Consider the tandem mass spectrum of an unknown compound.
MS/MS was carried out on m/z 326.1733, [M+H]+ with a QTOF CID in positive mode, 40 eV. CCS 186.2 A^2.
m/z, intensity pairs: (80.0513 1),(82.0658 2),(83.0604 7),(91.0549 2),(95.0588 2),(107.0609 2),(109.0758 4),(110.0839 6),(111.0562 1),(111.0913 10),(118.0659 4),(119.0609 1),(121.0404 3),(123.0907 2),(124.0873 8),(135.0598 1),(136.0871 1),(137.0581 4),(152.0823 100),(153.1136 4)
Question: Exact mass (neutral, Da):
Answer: 325.1651
Question: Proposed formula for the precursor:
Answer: C16H20N7O+
Question: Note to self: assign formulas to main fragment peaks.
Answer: 152.0823 C7H10N3O+; 124.0873 C6H10N3+; 111.0913 C6H11N2+
Question: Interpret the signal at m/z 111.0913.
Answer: C6H11N2+
Question: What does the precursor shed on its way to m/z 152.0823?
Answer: C9H10N4
Question: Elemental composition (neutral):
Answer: C16H19N7O
Question: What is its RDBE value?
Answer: 11
Question: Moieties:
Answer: amide; benzene ring; pyrazole
Question: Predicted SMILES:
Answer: Cc1ccccc1-c1nnn(CC(=O)Nc2c(C)nn(C)c2C)n1
Question: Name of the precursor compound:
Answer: 2-[5-(2-methylphenyl)-2H-1,2,3,4-tetrazol-2-yl]-N-(1,3,5-trimethyl-1H-pyrazol-4-yl)acetamide
